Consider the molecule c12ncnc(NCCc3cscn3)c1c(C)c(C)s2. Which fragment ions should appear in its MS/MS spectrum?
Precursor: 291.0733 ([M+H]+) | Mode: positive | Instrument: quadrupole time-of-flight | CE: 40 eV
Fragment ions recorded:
85.0113,20;
112.0222,100 = C5H6NS+;
163.0329,10 = C8H7N2S+;
180.0595,15 = C8H10N3S+;
192.0593,15 = C9H10N3S+;
291.0737,5 = C13H15N4S2+
